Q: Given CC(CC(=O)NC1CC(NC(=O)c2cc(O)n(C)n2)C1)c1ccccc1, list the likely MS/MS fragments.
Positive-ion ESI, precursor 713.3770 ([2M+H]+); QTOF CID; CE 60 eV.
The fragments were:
mass/charge           Relative intensity    label
=================================================================
105.0692              0.13                  C8H9+
125.0381              0.06
176.0836              0.03                  C9H10N3O+
194.0915              0.18                  C9H12N3O2+
211.1216              1.00                  C14H15N2+
212.1163              0.05
233.1561              0.04
Ion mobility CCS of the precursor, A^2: 264.4
